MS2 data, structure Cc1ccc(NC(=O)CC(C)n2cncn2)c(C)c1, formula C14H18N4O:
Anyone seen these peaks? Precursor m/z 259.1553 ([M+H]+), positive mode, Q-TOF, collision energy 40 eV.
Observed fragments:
70.040 78
77.038 56
79.054 65
93.070 24
103.054 56
105.070 358
107.073 32
120.081 999
122.097 55
148.076 200
CCS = 167.2
